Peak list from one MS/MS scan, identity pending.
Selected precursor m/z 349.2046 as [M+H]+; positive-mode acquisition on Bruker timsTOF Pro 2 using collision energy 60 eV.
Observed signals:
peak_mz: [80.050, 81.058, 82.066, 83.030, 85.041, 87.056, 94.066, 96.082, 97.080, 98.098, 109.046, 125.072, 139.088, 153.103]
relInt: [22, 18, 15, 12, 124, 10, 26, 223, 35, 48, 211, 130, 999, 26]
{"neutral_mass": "348.1962", "fragments": "109.046 C7H6F+; 96.082 C6H10N+; 85.041 C3H5N2O+", "formula": "C18H25FN4O2", "groups": "amide, tertiary amine, urea, benzene ring, piperidine, aryl fluoride", "smiles": "CN(Cc1cccc(F)c1)C(=O)CN1CCC(N2CCNC2=O)CC1"}
